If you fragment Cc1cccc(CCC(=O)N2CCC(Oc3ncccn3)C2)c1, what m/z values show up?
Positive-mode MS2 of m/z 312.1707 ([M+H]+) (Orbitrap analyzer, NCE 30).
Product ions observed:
strong [30-100%] at m/z 70.0650.
medium [5-30%] at m/z 97.0395; 216.1387.
weak [0-5%] at m/z 119.0854.
